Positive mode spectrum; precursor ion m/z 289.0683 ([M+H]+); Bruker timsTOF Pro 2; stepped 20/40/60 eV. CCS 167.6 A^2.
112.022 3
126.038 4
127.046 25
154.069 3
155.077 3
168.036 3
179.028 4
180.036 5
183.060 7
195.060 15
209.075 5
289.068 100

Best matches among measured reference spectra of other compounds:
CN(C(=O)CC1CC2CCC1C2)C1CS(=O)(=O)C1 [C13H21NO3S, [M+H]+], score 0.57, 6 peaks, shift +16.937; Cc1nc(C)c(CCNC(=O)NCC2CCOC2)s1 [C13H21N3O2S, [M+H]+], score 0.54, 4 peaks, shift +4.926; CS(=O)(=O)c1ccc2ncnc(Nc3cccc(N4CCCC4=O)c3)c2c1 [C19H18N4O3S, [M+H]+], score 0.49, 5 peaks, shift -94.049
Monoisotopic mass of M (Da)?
288.0602
What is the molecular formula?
C11H16N2O3S2
Going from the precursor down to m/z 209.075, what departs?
CH4O2S
Equivalents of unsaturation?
5
Candidate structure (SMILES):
CC(C)c1ncc(C(=O)N2CC(S(C)(=O)=O)C2)s1
Compound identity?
5-(3-methanesulfonylazetidine-1-carbonyl)-2-(propan-2-yl)-1,3-thiazole
